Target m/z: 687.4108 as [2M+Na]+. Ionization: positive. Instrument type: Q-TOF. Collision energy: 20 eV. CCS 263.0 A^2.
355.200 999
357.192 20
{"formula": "C19H28N2O3", "fragments": "355.200 C19H28N2NaO3+"}
